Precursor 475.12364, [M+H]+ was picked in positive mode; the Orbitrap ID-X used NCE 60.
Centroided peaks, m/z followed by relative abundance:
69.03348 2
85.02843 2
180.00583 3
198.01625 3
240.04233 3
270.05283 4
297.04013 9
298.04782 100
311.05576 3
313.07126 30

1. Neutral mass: 474.1162
2. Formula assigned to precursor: C23H23O11+
3. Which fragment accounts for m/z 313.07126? C17H13O6+
4. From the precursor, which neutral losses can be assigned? C6H10O5 (an anhydrohexose) to 313.07126
5. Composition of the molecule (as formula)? C23H22O11
6. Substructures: alcohol, methoxy, glycoside, benzene ring
7. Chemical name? 5-Methoxy-4'-(beta-D-glucopyranosyloxy)-6,7-(methylenedioxy)isoflavone
8. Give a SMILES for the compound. COc1c2c(cc3occ(-c4ccc(OC5OC(CO)C(O)C(O)C5O)cc4)c(=O)c13)OCO2
9. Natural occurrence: Iris pseudopumila
